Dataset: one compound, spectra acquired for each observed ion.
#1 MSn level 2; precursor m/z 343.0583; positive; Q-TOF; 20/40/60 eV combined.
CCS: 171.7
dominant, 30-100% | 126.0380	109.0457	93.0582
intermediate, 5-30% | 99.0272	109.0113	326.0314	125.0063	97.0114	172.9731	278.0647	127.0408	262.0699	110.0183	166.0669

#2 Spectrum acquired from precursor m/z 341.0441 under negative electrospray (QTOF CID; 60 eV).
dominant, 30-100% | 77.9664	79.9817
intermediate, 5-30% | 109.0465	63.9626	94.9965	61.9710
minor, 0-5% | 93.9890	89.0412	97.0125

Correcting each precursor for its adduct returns 342.0510 from 343.0583 as [M+H]+; 342.0514 from 341.0441 as [M-H]-.
Formula	C14H15FN2O3S2
Fragments	from the [M+H]+ precursor, 326.0314 C14H13FNO3S2+; 262.0699 C14H13FNOS+; 166.0669 C9H9FNO+; 109.0457 C7H6F+
Smiles	NS(=O)(=O)c1ccc(CCNC(=O)Cc2cccc(F)c2)s1
